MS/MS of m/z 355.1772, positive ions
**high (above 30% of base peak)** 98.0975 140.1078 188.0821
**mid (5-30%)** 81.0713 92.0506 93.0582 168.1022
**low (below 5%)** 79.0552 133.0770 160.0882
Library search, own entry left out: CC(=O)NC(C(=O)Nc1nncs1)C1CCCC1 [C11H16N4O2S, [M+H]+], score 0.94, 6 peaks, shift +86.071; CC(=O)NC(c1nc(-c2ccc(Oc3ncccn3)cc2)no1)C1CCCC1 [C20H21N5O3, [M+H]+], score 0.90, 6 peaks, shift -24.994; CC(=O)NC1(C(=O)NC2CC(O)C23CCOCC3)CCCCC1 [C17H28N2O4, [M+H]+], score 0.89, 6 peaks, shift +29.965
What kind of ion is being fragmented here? [M+H]+
What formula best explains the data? C19H22N4O3
Determine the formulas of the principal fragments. 188.0821 C10H10N3O+, 168.1022 C9H14NO2+, 140.1078 C8H14NO+, 98.0975 C6H12N+, 81.0713 C6H9+
Chemical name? 2-cyclopentyl-2-acetamido-N-[4-(pyrazin-2-yloxy)phenyl]acetamide
Putative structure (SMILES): CC(=O)NC(C(=O)Nc1ccc(Oc2cnccn2)cc1)C1CCCC1
MS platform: Bruker timsTOF Pro 2
Which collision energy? 20/40/60 eV combined
Collision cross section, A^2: 275.9
